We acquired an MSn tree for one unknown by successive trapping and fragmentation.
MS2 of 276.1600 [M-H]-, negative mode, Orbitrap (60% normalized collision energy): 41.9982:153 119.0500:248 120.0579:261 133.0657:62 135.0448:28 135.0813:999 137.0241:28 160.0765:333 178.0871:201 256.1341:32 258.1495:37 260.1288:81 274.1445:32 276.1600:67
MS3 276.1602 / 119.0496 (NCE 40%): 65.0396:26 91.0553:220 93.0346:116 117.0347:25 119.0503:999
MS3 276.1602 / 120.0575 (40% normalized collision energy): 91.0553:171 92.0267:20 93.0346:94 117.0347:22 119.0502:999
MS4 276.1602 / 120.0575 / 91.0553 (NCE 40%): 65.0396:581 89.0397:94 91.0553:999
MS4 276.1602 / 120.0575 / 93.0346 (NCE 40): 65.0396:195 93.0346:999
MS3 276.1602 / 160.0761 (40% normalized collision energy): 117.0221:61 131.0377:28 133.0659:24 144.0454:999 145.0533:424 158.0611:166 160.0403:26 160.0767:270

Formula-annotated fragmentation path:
C16H22NO3-, minus C8H15NO2 gives C8H7O-
C16H22NO3-, minus C8H14NO2 gives C8H8O-, minus CHO gives C7H7-
C16H22NO3-, minus C8H14NO2 gives C8H8O-, minus C2H3 gives C6H5O-
C16H22NO3-, minus C6H12O2 gives C10H10NO-
FORMULA: C16H23NO3
SMILES: c1(C(C)C)ccc(C(=O)NC2CCCCC2O)c(O)c1
